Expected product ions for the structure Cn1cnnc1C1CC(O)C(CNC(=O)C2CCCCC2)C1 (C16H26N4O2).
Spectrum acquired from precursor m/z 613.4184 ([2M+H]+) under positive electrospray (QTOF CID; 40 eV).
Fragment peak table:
peak_list = {
    179.131: 2,
    197.141: 10,
    289.203: 10,
    307.214: 100
}
